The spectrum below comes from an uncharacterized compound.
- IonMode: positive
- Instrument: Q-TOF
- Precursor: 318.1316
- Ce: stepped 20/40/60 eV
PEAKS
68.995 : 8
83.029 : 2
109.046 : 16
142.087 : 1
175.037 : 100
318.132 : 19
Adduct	[M+H]+
Formula	C15H18F3NO3
Smiles	FC(F)(F)Oc1ccc(CN2CCOCC23CCOC3)cc1
